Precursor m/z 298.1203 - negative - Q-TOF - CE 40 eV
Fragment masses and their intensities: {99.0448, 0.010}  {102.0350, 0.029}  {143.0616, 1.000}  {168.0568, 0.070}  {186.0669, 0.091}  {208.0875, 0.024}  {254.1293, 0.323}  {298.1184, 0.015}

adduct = [M-H]-
formula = C16H17N3O3
smiles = O=C(O)C1CCCN(C(=O)c2cc(-c3ccccc3)[nH]n2)C1
